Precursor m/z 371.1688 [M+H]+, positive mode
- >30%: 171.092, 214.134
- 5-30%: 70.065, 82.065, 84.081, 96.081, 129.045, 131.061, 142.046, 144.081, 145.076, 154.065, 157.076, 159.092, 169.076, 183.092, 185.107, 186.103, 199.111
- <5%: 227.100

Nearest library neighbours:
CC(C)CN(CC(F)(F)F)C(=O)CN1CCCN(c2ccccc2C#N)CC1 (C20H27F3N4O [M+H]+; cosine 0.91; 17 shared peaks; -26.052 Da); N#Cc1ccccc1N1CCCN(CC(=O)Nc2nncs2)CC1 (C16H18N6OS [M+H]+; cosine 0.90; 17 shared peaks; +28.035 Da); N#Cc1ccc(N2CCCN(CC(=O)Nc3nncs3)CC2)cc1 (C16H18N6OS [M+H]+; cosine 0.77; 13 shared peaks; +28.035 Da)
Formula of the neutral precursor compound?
C20H20F2N4O
Which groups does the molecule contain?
amide; tertiary amine; aniline nitrogen; nitrile; benzene ring; aryl fluoride
Enter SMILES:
N#Cc1ccccc1N1CCCN(CC(=O)Nc2ccc(F)c(F)c2)CC1
Name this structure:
2-[4-(2-cyanophenyl)-1,4-diazepan-1-yl]-N-(3,4-difluorophenyl)acetamide
Which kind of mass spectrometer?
Bruker timsTOF Pro 2
Which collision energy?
40 eV
Collision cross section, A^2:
188.2
